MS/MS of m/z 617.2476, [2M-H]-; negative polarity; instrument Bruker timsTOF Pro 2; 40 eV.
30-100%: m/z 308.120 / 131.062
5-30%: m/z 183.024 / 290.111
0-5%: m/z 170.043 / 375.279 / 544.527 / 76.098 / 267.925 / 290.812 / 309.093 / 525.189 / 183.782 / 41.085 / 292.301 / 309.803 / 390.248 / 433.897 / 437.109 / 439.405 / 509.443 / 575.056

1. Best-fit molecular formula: C18H16FN3O
2. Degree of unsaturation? 12
3. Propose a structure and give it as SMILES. Cc1nc2c(C(=O)NC3CC3c3ccc(F)cc3)cccc2[nH]1
